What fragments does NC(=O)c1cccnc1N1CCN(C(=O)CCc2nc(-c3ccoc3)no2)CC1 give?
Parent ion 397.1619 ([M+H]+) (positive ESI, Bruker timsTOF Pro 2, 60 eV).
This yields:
abundant at m/z 107.061 [C6H7N2+],135.056 [C7H7N2O+],145.077 [C9H9N2+],147.056 [C8H7N2O+],172.088 [C10H10N3+].
less abundant at m/z 80.050 [C5H6N+],82.030 [C4H4NO+],109.040 [C5H5N2O+],119.061 [C7H7N2+],120.045 [C7H6NO+],131.061 [C8H7N2+],134.048,155.061 [C10H7N2+],161.071 [C9H9N2O+],173.071 [C10H9N2O+],226.097 [C13H12N3O+].
